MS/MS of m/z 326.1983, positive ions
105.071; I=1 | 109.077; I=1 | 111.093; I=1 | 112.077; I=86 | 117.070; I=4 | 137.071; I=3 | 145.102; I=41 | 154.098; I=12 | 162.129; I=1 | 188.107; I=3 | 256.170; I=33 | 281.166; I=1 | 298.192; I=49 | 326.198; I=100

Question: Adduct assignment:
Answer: [M+H]+
Question: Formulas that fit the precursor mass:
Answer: C18H23N5O (+2.3 ppm), C12H25F2N5O3 (-4.7 ppm), C15H27N5OS (-8.0 ppm), C16H33Cl2NO (-8.9 ppm), C12H28ClN5O3 (+9.1 ppm); 21 CHNOPSFCl formulas within 10 ppm
Question: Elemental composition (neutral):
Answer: C18H23N5O
Question: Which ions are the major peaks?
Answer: 256.170 C17H22NO+, 145.102 C11H13+, 117.070 C9H9+, 112.077 C6H10NO+
Question: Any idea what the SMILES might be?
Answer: CC1(c2ccccc2)CCCN1C(=O)C1CCc2nnnn2CC1
Question: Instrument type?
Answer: Bruker timsTOF Pro 2
Question: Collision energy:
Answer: 20 eV
Question: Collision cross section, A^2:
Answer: 177.3
